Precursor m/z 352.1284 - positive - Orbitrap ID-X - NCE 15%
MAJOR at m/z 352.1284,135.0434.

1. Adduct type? [M+H]+
2. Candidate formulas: C19H17N3O4 (-2.2 ppm), C19H20ClF2NO (+2.8 ppm), C18H20F2NO2P (+3.3 ppm), C11H24ClF2N3O3S (+4.6 ppm), C14H20F3N3O2S (-4.9 ppm); 37 CHNOPSFCl formulas within 5 ppm
3. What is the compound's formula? C19H17N3O4
4. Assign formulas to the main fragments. 135.0434 C8H7O2+
5. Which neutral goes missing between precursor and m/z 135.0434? C11H11N3O2
6. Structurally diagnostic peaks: 135.0434 = methylenedioxybenzyl or methoxybenzoyl
7. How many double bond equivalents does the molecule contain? 13
8. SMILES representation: CCOC(=O)c1nc(NCc2ccc3c(c2)OCO3)c2ccccc2n1
9. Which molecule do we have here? ETHYL 4-{[(2H-1,3-BENZODIOXOL-5-YL)METHYL]AMINO}QUINAZOLINE-2-CARBOXYLATE
